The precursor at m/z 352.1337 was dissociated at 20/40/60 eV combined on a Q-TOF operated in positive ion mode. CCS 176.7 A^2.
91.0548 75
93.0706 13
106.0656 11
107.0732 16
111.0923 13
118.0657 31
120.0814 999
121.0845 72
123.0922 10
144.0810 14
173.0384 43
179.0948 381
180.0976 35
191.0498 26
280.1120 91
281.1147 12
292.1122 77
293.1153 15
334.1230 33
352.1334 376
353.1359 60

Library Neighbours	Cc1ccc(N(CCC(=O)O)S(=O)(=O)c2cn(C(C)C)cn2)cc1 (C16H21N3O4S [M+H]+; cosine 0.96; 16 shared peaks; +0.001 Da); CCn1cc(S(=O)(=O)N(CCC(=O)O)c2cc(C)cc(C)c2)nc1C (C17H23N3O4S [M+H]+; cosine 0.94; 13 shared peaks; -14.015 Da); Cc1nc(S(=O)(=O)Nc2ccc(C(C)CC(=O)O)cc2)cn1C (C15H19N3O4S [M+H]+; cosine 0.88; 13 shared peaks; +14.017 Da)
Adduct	[M+H]+
Formula	C16H21N3O4S
Fragments	334.1230 C16H20N3O3S+, 292.1122 C14H18N3O2S+, 280.1120 C13H18N3O2S+, 179.0948 C10H13NO2+, 120.0814 C8H10N+, 118.0657 C8H8N+, 91.0548 C7H7+
Rdbe	8
Smiles	CCn1cc(S(=O)(=O)N(CCC(=O)O)c2ccccc2C)nc1C
Name	3-[N-(2-methylphenyl)-1-ethyl-2-methyl-1H-imidazole-4-sulfonamido]propanoic acid
